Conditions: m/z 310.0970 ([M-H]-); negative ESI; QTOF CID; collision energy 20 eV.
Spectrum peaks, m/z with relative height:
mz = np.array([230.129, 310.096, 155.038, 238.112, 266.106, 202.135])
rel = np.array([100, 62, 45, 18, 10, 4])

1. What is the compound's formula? C14H18ClN3O3
2. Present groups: carboxylic acid, amide, pyrimidine, aryl chloride
3. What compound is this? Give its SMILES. CC(C)c1ncc(Cl)c(C(=O)NC2(C(=O)O)CCCC2)n1
